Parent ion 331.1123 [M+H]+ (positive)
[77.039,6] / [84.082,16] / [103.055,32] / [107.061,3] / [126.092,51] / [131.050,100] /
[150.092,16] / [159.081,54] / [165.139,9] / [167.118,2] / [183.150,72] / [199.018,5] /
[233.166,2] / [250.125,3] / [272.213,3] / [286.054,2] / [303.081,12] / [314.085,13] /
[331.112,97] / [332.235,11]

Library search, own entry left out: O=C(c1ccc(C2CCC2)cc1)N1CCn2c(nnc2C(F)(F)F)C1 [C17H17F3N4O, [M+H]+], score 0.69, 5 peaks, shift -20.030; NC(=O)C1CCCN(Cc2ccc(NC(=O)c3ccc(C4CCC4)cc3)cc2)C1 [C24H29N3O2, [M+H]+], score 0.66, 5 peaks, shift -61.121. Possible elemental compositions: C10H18N8OS2 (+1.6 ppm), C17H18N2O3S (+3.7 ppm), C13H18N2O8 (-3.9 ppm); 71 CHNOPSFCl formulas within 10 ppm. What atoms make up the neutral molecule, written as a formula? C17H18N2O3S. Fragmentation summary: 314.085 C17H16NO3S+, 303.081 C15H15N2O3S+, 159.081 C11H11O+, 131.050 C9H7O+, 103.055 C8H7+, 77.039 C6H5+. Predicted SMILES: C1CCC1c1ccc(C(=O)Nc2ccc(S(N)(=O)=O)cc2)cc1. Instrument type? Bruker timsTOF Pro 2. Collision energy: 20/40/60 eV combined. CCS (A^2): 187.8.
